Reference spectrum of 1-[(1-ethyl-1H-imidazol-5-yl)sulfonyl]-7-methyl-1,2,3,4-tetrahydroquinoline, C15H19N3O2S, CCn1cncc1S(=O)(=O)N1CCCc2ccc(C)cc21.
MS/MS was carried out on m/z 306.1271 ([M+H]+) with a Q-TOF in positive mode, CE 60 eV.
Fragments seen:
[146.097,28] C10H12N+; [144.081,10] C10H10N+; [131.073,85] C9H9N+; [130.066,100] C9H8N+; [117.061,9]; [114.997,13] C3H3N2OS+; [97.077,14] C5H9N2+; [91.055,10] C7H7+; [87.002,18] C2H3N2S+; [69.045,25] C3H5N2+; [68.038,10] C3H4N2+
